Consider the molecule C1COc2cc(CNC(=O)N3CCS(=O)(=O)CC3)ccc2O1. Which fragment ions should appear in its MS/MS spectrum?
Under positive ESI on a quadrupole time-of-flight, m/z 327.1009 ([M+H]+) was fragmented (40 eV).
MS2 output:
mz <- c(70.0286, 77.0384, 93.0705, 105.0337, 121.0651, 123.0446, 133.9911, 136.0432, 149.0604, 162.0229)
intensity <- c(4.2, 4.3, 3.4, 2.1, 5.3, 7.9, 9.0, 5.2, 100.0, 21.4)
CCS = 176.7
